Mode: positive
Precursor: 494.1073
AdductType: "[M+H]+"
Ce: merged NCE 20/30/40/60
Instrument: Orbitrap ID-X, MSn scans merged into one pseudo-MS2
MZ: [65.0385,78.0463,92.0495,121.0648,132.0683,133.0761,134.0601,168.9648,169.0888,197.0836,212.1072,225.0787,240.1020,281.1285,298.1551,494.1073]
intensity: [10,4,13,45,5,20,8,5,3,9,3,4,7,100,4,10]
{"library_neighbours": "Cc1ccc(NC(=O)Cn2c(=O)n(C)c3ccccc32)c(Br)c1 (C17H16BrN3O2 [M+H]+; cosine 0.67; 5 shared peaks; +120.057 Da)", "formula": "C25H24BrN3O3", "fragments": "281.1285 C17H17N2O2+, 240.1020 C15H14NO2+, 197.0836 C13H11NO+, 134.0601 C8H8NO+, 133.0761 C8H9N2+, 121.0648 C8H9O+, 92.0495 C6H6N+, 65.0385 C5H5+", "rdbe": "15", "smiles": "C(C(=O)NN=C(C)c1ccc(NC(=O)Cc2ccc(OC)cc2)cc1)c1ccc(Br)cc1"}
